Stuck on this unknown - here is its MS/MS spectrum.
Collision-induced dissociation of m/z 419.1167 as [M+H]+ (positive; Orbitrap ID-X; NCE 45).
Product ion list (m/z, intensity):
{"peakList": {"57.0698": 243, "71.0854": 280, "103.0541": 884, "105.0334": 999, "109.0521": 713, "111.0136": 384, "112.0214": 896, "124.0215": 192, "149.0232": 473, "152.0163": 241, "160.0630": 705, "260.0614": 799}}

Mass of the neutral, [M+H]+ basis: 419.1167 - 1.0073 = 418.1094 Da
Of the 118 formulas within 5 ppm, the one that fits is C22H18N4O3S (-1.3 ppm, RDBE 16).
Fragments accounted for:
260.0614 C13H12N2O2S+, loss of C9H7N2O
160.0630 C9H8N2O+, loss of C13H11N2O2S
152.0163 C7H6NOS+, loss of C15H13N3O2
112.0214 C5H6NS+, loss of C17H13N3O3
111.0136 C5H5NS+, loss of C17H14N3O3
109.0521 C6H7NO+, loss of C16H12N3O2S
105.0334 C7H5O+, loss of C15H14N4O2S
Possible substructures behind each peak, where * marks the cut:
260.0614 *Oc1ccc(NC(=O)CSc2ccncc2)cc1
160.0630 *Cc1nnc(-c2ccccc2)o1
152.0163 *C(=O)CSc1ccncc1
112.0214 *Sc1ccncc1
Identity: N-{4-[(5-PHENYL-1,3,4-OXADIAZOL-2-YL)METHOXY]PHENYL}-2-(PYRIDIN-4-YLSULFANYL)ACETAMIDE, C22H18N4O3S, structure C(=O)(CSc1ccncc1)Nc1ccc(OCc2nnc(-c3ccccc3)o2)cc1.
